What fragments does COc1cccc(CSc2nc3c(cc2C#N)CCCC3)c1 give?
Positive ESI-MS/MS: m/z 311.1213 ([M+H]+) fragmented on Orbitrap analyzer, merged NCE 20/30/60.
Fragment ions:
121.064=100%;
91.054=27%;
311.121=21%;
95.049=5%;
79.021=3%
